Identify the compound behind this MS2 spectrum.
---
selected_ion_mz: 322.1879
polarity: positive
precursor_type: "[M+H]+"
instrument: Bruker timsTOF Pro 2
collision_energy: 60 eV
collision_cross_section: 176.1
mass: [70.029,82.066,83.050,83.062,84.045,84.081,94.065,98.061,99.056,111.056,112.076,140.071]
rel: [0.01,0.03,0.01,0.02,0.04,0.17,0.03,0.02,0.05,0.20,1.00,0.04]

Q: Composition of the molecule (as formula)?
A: C15H23N5O3
Q: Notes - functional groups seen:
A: tertiary amine; morpholine
Q: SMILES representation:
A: Cc1nnc(C2CN(Cc3noc(C(C)(C)C)n3)CC(C)O2)o1
Q: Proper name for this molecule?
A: (2R,6R)-4-[(5-tert-butyl-1,2,4-oxadiazol-3-yl)methyl]-2-methyl-6-(5-methyl-1,3,4-oxadiazol-2-yl)morpholine
